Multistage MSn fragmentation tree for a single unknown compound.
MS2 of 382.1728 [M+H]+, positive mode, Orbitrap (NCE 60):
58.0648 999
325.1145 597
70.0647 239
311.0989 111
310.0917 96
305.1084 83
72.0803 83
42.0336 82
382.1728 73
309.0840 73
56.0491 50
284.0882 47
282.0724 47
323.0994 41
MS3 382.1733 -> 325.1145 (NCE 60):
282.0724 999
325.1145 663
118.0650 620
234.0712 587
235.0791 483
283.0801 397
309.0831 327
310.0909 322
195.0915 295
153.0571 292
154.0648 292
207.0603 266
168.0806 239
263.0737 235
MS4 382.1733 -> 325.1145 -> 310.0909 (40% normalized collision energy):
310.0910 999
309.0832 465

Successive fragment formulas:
C22H22F2N3O+ -(C3H7N)-> C19H15F2N2O+ -(CH3)-> C18H12F2N2O+
FORMULA	C22H21F2N3O
SMILES	CN1CCN(c2ccc(-c3ccncc3-c3cc(F)c(O)c(F)c3)cc2)CC1
